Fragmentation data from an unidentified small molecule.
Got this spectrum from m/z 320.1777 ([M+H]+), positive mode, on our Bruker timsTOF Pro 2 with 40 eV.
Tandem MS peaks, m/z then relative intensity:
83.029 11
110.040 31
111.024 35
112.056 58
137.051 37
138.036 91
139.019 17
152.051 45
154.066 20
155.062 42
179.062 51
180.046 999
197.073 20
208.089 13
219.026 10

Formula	C17H22FN3O2
Smiles	CC(=O)Nc1ccc(F)c(C(=O)N(CCC#N)CC(C)(C)C)c1
